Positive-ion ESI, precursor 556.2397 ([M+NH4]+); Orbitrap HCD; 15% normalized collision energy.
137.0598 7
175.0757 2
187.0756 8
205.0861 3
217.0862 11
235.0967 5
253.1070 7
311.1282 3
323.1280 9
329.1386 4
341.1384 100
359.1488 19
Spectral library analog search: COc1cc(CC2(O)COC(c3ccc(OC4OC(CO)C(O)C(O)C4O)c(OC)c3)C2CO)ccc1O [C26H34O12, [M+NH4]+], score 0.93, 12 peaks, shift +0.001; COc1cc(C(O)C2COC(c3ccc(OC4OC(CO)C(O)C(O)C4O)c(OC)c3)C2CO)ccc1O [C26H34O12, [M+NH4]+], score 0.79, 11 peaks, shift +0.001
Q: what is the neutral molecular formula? C26H34O12
Chemical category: Lignans, neolignans and related compounds / Lignan glycosides
Identify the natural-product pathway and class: Shikimates and Phenylpropanoids > Lignans
Q: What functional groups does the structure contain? phenol; alcohol; methoxy; glycoside; benzene ring
Molecular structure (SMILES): COc1cc2c(cc1O)C(c1ccc(OC3OC(CO)C(O)C(O)C3O)c(OC)c1)C(CO)C(O)(CO)C2
Name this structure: (+)-Cycloolivil glucoside
